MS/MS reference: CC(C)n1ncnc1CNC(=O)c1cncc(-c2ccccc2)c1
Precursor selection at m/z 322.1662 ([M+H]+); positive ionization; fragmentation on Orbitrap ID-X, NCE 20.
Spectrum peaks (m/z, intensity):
Mz 124.087 ab 10 ann C6H10N3+ / Mz 142.097 ab 4 / Mz 182.060 ab 49 ann C12H8NO+ / Mz 184.087 ab 7 / Mz 262.109 ab 4 ann C15H12N5+ / Mz 280.119 ab 100 ann C15H14N5O+ / Mz 304.156 ab 4 ann C18H18N5+ / Mz 322.166 ab 100 ann C18H20N5O+
